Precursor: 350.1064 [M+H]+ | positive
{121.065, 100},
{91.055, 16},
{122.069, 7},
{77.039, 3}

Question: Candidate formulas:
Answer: C12H22F3NO3S2 (-0.6 ppm), C17H19NO5S (+2.1 ppm), C10H17ClFN9S (-2.6 ppm), C11H21F2NO7S (-4.5 ppm); 85 CHNOPSFCl formulas within 10 ppm
Question: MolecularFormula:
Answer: C17H19NO5S
Question: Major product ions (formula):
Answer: 121.065 C8H9O+, 91.055 C7H7+
Question: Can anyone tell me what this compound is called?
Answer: N-[(3-methoxyphenyl)methyl]-N-methyl-2,3-dihydro-1,4-benzodioxine-6-sulfonamide
Question: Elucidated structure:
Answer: c1c(S(=O)(=O)N(C)Cc2cccc(OC)c2)ccc2c1OCCO2
Question: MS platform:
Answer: Bruker timsTOF Pro 2
Question: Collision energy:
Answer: 40 eV
Question: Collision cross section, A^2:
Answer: 178.1
